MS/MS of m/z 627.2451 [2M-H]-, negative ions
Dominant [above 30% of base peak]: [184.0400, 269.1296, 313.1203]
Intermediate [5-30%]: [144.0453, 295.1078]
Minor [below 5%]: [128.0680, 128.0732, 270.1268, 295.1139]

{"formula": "C17H18N2O4", "precursor_ion": "C34H35N4O8-", "fragments": "313.1203 C17H17N2O4-, 295.1078 C17H15N2O3-, 269.1296 C16H17N2O2-, 184.0400 C11H6NO2-, 144.0453 C9H6NO-", "smiles": "O=C(O)C1CCCCN1C(=O)Cn1ccc(=O)c2ccccc21", "instrument": "Bruker timsTOF Pro 2", "collision_energy": "40 eV", "ccs": "247.8"}
